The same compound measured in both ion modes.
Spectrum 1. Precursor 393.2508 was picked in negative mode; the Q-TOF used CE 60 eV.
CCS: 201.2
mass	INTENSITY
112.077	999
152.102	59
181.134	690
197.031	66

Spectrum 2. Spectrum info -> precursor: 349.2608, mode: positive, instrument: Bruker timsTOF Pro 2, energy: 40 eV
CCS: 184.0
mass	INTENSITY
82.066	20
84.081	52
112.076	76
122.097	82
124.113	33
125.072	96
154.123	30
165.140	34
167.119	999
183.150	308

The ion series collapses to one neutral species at 348.2526 from 393.2508 as [M+HCOO]-, 348.2535 from 349.2608 as [M+H]+.
FORMULA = C19H32N4O2
FRAGMENTS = from the [M+H]+ precursor, 183.150 C10H19N2O+; 167.119 C9H15N2O+; 125.072 C6H9N2O+; 122.097 C8H12N+; 112.076 C6H10NO+
SMILES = O=C(NCC1CC1)C1CCCN(C(=O)NCC2CCN(C3CC3)C2)C1
